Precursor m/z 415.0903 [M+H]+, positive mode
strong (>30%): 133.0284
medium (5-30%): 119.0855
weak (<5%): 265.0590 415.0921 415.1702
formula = C21H13F3N2O4
fragments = 133.0284 C8H5O2+
class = Benzofurans / Benzofuranones
smiles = O=C1OC(OC(=O)c2cccnc2Nc2cccc(C(F)(F)F)c2)c2ccccc21
name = Talniflumate
instrument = Orbitrap ID-X
collision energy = NCE 20%
